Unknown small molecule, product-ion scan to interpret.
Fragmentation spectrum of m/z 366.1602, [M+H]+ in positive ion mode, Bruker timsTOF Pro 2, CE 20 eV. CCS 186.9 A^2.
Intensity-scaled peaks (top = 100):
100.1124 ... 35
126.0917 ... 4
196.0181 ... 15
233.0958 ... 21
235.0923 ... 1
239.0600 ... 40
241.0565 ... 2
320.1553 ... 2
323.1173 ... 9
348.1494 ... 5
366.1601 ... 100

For [M+H]+ the neutral molecule weighs 366.1602 - 1.0073 = 365.1529.
70 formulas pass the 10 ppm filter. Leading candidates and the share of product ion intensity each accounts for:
C14H17F2N9O +1.4 ppm, 97%
C16H23N5O3S +2.1 ppm, 99%
C11H24ClN9OS +4.4 ppm, 99%
C10H24N9O2PS +4.9 ppm, 100%
Coverage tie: C16H23N5O3S and C10H24N9O2PS. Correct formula C16H23N5O3S, mass error +2.1 ppm, RDBE 8.
Fragment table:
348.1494 C16H22N5O2S+, loss of water (H2O)
323.1173 C14H19N4O3S+, loss of C2H5N
239.0600 C9H11N4O2S+, loss of C7H13NO
233.0958 C9H17N2O3S+, loss of C7H7N3
100.1124 C6H14N+, loss of C10H10N4O3S
The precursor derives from 1-methyl-N-[1-(2-methylpiperidin-1-yl)-1-oxopropan-2-yl]-1H-pyrazolo[3,4-b]pyridine-5-sulfonamide (C16H23N5O3S), SMILES CC(NS(=O)(=O)c1cnc2c(cnn2C)c1)C(=O)N1CCCCC1C.
